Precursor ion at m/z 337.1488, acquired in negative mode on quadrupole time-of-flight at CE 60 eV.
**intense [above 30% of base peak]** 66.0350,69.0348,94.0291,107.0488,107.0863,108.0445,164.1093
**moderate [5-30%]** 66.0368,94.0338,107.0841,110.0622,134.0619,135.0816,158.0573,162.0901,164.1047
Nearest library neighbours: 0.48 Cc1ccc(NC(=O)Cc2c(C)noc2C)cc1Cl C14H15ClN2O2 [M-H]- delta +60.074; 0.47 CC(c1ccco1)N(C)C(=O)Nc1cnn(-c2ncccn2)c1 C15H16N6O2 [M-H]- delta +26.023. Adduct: [M-H]-. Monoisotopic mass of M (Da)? 338.1554. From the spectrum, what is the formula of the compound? C16H20F2N4O2. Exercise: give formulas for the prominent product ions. 107.0863 C8H11-, 107.0488 C7H7O-, 94.0291 C5H4NO-, 69.0348 C4H5O-, 66.0350 C4H4N-. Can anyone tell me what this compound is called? N-[1-(2,2-difluoroethyl)-1H-pyrazol-4-yl]-2-(furan-2-yl)azepane-1-carboxamide. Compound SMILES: O=C(Nc1cnn(CC(F)F)c1)N1CCCCCC1c1ccco1.
